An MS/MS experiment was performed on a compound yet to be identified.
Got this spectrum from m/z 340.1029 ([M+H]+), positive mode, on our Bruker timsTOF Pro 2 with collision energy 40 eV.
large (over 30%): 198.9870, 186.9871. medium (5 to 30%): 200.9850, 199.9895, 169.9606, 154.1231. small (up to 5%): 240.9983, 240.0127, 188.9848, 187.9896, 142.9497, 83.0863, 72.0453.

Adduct [M+H]+ -> M = 340.1029 - 1.0073 = 339.0956 Da
The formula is C15H22BrN3O (+2.9 ppm, RDBE 6).
Working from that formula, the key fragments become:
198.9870 C7H8BrN2+, loss of C8H15NO
186.9871 C6H8BrN2+, loss of C9H15NO
169.9606 C6H5BrN+, loss of C9H18N2O
154.1231 C9H16NO+, loss of C6H7BrN2
72.0453 C3H6NO+, loss of C12H17BrN2
Fragment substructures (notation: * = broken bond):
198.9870 *CNc1ccc(Br)c(C)n1
186.9871 *Nc1ccc(Br)c(C)n1
169.9606 *c1ccc(Br)c(C)n1
154.1231 *CCC(=O)NC1CCCCC1
Result: 3-[(5-bromo-6-methylpyridin-2-yl)amino]-N-cyclohexylpropanamide | C15H22BrN3O | Cc1nc(NCCC(=O)NC2CCCCC2)ccc1Br
